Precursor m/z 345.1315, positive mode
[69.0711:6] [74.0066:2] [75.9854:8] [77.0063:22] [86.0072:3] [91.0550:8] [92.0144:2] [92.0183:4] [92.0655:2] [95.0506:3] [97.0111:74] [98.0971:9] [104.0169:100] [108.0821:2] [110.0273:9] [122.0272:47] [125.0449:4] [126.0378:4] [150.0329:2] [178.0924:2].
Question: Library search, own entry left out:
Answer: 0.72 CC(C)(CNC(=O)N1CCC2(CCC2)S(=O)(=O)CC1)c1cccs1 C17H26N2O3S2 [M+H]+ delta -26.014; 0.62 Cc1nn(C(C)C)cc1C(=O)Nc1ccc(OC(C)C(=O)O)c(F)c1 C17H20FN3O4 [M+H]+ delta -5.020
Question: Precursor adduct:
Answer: [M+H]+
Question: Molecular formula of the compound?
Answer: C15H24N2O3S2
Question: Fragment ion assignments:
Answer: 122.0272 C3H8NO2S+, 104.0169 C3H6NOS+, 97.0111 C5H5S+
Question: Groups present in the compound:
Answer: sulfone; urea; thiophene
Question: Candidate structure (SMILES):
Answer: CC(Cc1cccs1)NC(=O)N1CCC(C)(C)S(=O)(=O)CC1
Question: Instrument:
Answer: Bruker timsTOF Pro 2
Question: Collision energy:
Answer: 60 eV
